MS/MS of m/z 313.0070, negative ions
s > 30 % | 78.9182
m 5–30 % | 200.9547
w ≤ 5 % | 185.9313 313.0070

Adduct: [M-H]-
Formula: C13H15BrO4
Smiles: O(C)c1cc(C(=O)O)cc(Br)c1OC1CCCC1
Instrument: Orbitrap ID-X
Collision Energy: NCE 30%
